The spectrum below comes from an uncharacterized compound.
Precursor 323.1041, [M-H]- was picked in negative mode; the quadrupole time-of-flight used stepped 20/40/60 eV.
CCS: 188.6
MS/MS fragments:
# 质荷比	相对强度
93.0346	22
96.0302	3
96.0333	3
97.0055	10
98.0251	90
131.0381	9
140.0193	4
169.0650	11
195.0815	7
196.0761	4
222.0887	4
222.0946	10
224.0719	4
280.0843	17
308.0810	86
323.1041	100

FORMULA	C18H16N2O4
SMILES	Cn1oc(C(=O)NCc2ccc(Oc3ccccc3)cc2)cc1=O
